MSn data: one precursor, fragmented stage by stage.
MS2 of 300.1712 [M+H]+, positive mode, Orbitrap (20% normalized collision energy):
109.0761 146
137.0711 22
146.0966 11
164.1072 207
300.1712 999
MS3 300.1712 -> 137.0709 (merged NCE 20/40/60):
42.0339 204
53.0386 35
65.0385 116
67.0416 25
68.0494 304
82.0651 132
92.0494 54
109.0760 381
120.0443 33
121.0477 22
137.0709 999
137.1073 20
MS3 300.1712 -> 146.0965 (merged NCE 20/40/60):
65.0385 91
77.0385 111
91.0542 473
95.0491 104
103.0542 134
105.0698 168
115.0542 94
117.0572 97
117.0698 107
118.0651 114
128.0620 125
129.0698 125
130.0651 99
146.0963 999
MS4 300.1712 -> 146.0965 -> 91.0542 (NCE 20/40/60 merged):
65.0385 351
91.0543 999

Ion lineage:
C17H22N3O2+ -(C10H13NO)-> C7H9N2O+
C17H22N3O2+ -(C7H10N2O2)-> C10H12N+ -(C3H5N)-> C7H7+
1. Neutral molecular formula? C17H21N3O2
2. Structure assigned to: 2-(3,5-dimethyl-1H-pyrazol-4-yl)-1-(2-phenylmorpholin-4-yl)ethan-1-one
3. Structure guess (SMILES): Cc1n[nH]c(C)c1CC(=O)N1CCOC(c2ccccc2)C1
